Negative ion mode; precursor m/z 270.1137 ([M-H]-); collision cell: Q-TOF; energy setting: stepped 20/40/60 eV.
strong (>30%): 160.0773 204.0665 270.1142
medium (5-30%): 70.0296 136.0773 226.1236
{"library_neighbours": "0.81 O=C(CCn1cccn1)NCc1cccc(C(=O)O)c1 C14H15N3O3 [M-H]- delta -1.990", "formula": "C16H17NO3", "rdbe": "9", "smiles": "O=C(O)c1cccc(CNC(=O)C2CC3C=CC2C3)c1", "name": "3-[({bicyclo[2.2.1]hept-5-en-2-yl}formamido)methyl]benzoic acid"}
